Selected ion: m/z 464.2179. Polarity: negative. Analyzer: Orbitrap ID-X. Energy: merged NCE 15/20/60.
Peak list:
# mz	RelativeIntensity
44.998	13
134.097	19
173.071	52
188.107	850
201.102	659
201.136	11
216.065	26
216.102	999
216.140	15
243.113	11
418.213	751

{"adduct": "[M+HCOO]-", "neutral_mass": "419.2209", "precursor_ion": "C26H30N3O5-", "fragments": "418.213 C25H28N3O3-; 216.102 C13H14NO2-; 201.102 C12H13N2O-; 188.107 C12H14NO-; 173.071 C10H9N2O-", "neutral_losses": "CH2O2 (formic acid from the adduct) to 418.213", "formula": "C25H29N3O3", "name": "1-(3-CYCLOBUTANEAMIDOPHENYL)-5-OXO-N-[4-(PROPAN-2-YL)PHENYL]PYRROLIDINE-3-CARBOXAMIDE", "smiles": "C1(C(=O)Nc2ccc(C(C)C)cc2)CC(=O)N(c2cccc(NC(=O)C3CCC3)c2)C1"}
